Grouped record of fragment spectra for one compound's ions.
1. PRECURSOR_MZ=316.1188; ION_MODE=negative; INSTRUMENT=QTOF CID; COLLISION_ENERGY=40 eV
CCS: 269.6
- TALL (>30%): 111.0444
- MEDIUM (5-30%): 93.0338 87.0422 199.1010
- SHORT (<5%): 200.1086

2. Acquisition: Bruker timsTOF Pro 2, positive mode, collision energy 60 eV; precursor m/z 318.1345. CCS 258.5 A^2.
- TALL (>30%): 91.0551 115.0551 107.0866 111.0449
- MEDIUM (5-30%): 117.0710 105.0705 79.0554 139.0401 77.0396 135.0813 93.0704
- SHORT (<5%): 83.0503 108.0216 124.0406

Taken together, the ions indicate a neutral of 317.1261 from 316.1188 as [M-H]-; 317.1272 from 318.1345 as [M+H]+.
Assigned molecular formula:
C17H19NO5
Determine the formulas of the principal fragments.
from the [M-H]- precursor, 200.1086 C13H14NO-; 199.1010 C13H13NO-; 111.0444 C6H7O2-; 93.0338 C6H5O-
Tentative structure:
COCc1ccc(C(=O)NC(C(=O)O)c2cccc(C)c2C)o1
Library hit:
2-(2,3-dimethylphenyl)-2-{[5-(methoxymethyl)furan-2-yl]formamido}acetic acid
